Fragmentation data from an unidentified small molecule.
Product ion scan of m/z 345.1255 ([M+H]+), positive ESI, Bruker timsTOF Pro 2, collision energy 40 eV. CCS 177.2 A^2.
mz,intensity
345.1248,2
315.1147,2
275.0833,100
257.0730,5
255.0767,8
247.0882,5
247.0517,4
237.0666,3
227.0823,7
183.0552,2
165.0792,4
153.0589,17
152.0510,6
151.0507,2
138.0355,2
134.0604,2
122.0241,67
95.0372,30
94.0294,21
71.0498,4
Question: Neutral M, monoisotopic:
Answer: 344.1172
Question: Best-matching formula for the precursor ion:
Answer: C18H18FN2O4+
Question: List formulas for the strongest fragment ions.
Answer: 275.0833 C14H12FN2O3+; 255.0767 C14H11N2O3+; 153.0589 C8H8FNO+; 152.0510 C8H7FNO+; 122.0241 C6H4NO2+
Question: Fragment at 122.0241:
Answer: C6H4NO2+
Question: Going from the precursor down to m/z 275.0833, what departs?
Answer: C4H6O
Question: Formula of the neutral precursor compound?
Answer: C18H17FN2O4
Question: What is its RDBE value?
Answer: 11
Question: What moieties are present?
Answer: amide; benzene ring; pyridine; aryl fluoride
Question: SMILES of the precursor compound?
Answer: c1(OC2CCOC2)cc(C(=O)N2CCOc3cccc(F)c32)ccn1
Question: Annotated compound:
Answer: 5-fluoro-4-[2-(oxolan-3-yloxy)pyridine-4-carbonyl]-3,4-dihydro-2H-1,4-benzoxazine
